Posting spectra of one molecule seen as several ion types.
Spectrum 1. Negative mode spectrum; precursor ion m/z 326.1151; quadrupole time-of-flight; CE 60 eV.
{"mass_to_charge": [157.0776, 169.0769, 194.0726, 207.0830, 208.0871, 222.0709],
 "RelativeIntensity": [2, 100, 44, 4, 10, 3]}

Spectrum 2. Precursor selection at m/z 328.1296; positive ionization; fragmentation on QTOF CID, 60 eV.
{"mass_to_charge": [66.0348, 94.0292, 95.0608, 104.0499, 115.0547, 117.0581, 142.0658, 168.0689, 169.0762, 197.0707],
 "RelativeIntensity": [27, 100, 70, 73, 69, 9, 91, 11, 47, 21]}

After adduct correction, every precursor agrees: 327.1224 from 326.1151 as [M-H]-; 327.1223 from 328.1296 as [M+H]+.
Q: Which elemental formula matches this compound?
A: C17H17N3O4
Q: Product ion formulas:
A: from the [M-H]- precursor, 208.0871 C13H10N3-; 194.0726 C12H8N3-; 169.0769 C11H9N2-
Q: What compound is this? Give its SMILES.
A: Cc1nc(-c2ccccc2)ncc1C(=O)N1CCOC(C(=O)O)C1
Q: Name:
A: 4-(4-methyl-2-phenylpyrimidine-5-carbonyl)morpholine-2-carboxylic acid
